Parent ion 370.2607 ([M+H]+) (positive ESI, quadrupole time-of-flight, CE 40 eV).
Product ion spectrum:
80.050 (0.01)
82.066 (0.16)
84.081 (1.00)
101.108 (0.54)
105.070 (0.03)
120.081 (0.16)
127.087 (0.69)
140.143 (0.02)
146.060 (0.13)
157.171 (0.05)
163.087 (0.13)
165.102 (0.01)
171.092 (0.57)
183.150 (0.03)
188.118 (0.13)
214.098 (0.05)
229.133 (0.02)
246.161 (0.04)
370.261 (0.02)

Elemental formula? C21H31N5O
Please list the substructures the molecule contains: tertiary amine, urea, benzene ring, piperidine, pyrazole
What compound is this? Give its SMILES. CC(C)(C)N1CCC(NC(=O)NCc2cccc(Cn3cccn3)c2)CC1
